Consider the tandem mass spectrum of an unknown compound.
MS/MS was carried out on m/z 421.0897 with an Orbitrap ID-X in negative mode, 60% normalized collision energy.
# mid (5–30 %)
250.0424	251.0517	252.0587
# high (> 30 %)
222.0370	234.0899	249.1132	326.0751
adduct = [M+Cl]-
formula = C22H18N4OS
smiles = CNC(=O)c1ccccc1Sc1ccc2c(C=Cc3ccccn3)n[nH]c2c1
name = Axitinib
